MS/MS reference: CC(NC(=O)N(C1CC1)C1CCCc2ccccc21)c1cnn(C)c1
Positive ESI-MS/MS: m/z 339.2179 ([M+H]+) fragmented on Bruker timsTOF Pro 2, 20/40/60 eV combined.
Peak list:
strong (>30%): 109.076 [C6H9N2+] 131.086 [C10H11+]
medium (5-30%): 83.060 [C4H7N2+] 91.054 [C7H7+] 127.087 [C6H11N2O+]
weak (<5%): 101.071 [C4H9N2O+] 116.062 [C9H8+] 129.070 [C10H9+] 152.082 [C7H10N3O+] 174.128 [C12H16N+] 209.141 [C10H17N4O+] 257.164 [C16H21N2O+]
Ion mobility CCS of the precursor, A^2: 181.2
